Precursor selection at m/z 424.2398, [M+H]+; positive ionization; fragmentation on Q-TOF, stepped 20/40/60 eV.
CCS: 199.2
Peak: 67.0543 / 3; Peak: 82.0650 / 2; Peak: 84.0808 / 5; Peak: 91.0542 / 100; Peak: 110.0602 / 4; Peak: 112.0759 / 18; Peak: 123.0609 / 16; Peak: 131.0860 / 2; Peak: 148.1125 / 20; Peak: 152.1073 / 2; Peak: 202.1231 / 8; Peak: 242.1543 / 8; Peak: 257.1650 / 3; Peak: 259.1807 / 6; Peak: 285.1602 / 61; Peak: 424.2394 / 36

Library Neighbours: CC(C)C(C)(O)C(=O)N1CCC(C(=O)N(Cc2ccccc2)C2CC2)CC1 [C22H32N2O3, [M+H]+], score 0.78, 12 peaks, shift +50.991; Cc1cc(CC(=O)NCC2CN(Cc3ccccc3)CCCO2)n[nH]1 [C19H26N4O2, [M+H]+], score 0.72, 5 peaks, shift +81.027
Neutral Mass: 423.2322
Candidate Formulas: C25H30FN3O2 (+0.8 ppm), C17H35ClFN7S (-5.2 ppm), C20H36F2NO4P (-5.9 ppm), C12H32F3N9O2S (-6.3 ppm); 70 CHNOPSFCl formulas within 10 ppm
Formula: C25H30FN3O2
Fragments: 285.1602 C17H21N2O2+; 148.1125 C10H14N+; 123.0609 C8H8F+; 112.0759 C6H10NO+; 91.0542 C7H7+
Smiles: Cc1cccc(F)c1CNC(=O)N1CCC(C(=O)N(Cc2ccccc2)C2CC2)CC1
